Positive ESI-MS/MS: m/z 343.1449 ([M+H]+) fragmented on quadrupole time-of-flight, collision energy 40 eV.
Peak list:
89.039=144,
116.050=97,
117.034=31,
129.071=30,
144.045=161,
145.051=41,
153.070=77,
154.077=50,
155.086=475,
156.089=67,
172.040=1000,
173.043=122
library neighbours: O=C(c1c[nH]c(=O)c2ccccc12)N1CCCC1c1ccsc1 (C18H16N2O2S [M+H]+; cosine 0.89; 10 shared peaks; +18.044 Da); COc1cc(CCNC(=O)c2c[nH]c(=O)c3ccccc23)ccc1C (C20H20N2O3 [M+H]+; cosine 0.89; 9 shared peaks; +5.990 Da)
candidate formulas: C19H19FN2O3 (-1.0 ppm), C13H20FN6O2P (+2.0 ppm), C22H18N2O2 (+2.3 ppm), C16H20F2N2O4 (-4.4 ppm); 66 CHNOPSFCl formulas within 10 ppm
formula: C22H18N2O2
groups: amide, benzene ring
smiles: O=C(NCCc1cccc2ccccc12)c1ccc(-c2cnco2)cc1
